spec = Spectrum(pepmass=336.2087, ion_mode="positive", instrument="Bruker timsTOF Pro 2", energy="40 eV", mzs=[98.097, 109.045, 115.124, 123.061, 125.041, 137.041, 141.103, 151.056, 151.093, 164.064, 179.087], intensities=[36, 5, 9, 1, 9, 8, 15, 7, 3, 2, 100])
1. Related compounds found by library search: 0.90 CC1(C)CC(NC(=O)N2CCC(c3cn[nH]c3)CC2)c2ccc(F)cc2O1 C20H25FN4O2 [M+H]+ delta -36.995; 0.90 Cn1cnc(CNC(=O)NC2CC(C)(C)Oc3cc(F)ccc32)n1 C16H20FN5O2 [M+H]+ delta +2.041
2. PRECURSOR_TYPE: [M+H]+
3. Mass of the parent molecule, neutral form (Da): 335.2009
4. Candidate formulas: C18H26FN3O2 (+1.5 ppm), C10H25N9O4 (-4.6 ppm), C18H29N3OS (-5.1 ppm), C15H27F6N (-10.0 ppm); 20 CHNOPSFCl formulas within 10 ppm
5. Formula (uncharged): C18H26FN3O2
6. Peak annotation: 179.087 C11H12FO+, 141.103 C7H13N2O+, 98.097 C6H12N+
7. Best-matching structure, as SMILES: CN1CCCC1CNC(=O)NC1CC(C)(C)Oc2cc(F)ccc21
